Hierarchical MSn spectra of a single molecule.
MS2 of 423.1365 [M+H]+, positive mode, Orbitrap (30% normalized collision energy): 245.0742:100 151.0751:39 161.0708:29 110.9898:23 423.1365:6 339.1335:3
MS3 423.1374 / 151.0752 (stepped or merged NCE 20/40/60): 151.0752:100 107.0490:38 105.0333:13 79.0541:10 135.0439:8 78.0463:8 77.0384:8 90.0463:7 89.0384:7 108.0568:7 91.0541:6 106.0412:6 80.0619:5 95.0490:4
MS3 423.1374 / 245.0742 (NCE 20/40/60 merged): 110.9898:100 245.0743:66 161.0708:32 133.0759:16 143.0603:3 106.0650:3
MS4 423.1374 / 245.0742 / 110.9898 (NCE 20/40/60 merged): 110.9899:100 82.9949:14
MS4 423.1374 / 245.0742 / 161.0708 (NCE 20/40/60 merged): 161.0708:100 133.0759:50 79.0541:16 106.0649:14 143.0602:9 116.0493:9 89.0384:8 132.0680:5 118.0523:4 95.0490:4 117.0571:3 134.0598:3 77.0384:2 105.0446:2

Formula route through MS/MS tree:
C23H23N2O4S+, minus C14H12N2O2S gives C9H11O2+
C23H23N2O4S+, minus C10H10O3 gives C13H13N2OS+, minus C8H10N2 gives C5H3OS+
C23H23N2O4S+, minus C10H10O3 gives C13H13N2OS+, minus C4H4S gives C9H9N2O+
Q: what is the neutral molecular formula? C23H22N2O4S
Inferred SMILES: COc1ccc(CC(=O)Nc2ccc3c(c2)N(C(=O)c2cccs2)CC3)cc1OC
